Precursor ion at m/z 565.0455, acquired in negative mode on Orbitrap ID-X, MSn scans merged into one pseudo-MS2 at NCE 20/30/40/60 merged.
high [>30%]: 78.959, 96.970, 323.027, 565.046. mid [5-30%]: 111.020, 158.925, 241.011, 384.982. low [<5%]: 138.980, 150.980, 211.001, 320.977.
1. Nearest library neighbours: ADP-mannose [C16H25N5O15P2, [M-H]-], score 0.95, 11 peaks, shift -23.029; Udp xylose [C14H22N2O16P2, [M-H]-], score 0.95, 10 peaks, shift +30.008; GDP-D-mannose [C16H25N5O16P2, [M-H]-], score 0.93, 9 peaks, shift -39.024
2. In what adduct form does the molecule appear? [M-H]-
3. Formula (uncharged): C15H24N2O17P2
4. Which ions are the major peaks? 241.011 C6H10O8P-, 158.925 HO6P2-, 111.020 C4H3N2O2-, 96.970 H2O4P-, 78.959 O3P-
5. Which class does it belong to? Pyrimidine nucleotide sugars
6. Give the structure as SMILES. O=c1ccn(C2OC(COP(=O)(O)OP(=O)(O)OC3OC(CO)C(O)C(O)C3O)C(O)C2O)c(=O)[nH]1
7. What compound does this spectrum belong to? UDP-D-glucose
